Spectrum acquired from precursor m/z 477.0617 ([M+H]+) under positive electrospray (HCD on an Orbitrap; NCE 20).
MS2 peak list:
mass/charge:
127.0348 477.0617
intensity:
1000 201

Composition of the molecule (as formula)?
C22H19BrF2N2O3
Precursor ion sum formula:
C22H20BrF2N2O3+
Fragment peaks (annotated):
127.0348 C7H5F2+
Q: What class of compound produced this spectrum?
Benzoic acids and derivatives
What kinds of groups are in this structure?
amide, benzene ring, pyridine, aryl fluoride, aryl bromide
Which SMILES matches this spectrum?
CNC(=O)c1ccc(C)c(-n2c(C)cc(OCc3ccc(F)cc3F)c(Br)c2=O)c1
